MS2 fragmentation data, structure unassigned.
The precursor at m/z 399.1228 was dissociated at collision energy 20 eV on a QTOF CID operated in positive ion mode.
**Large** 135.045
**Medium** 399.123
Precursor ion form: [M+H]+
What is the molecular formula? C20H19ClN4O3
Which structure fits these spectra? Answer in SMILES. COc1ccccc1-c1nc(C2CCN(C(=O)c3cncc(Cl)c3)CC2)no1
What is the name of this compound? 3-chloro-5-{4-[5-(2-methoxyphenyl)-1,2,4-oxadiazol-3-yl]piperidine-1-carbonyl}pyridine
